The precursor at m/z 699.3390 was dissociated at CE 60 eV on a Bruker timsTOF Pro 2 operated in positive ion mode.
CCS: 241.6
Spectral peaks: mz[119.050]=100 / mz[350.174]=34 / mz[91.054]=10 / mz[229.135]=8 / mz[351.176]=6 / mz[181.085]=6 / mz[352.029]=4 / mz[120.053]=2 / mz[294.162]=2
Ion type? [2M+H]+. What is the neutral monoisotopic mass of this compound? 349.1651. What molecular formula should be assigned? C18H19N7O. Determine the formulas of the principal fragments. 350.174 C18H20N7O+; 119.050 C8H7O+; 91.054 C7H7+. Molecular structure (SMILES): Cc1ccccc1C(=O)N1CC2CC(Nc3ccc4nnnn4n3)C2C1. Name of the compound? 3-(2-methylbenzoyl)-N-{[1,2,3,4]tetrazolo[1,5-b]pyridazin-6-yl}-3-azabicyclo[3.2.0]heptan-6-amine.
